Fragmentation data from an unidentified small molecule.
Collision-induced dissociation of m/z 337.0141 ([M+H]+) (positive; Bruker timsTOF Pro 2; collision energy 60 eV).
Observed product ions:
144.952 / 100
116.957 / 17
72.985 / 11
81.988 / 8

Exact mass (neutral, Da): 336.0059
Which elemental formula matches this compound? C11H8ClF3N4OS
Degree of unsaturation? 8
What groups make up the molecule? amide, thiophene, trifluoromethyl, aryl chloride
Which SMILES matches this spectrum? FC(F)(F)c1nnc2n1CCN(C(=O)c1sccc1Cl)C2
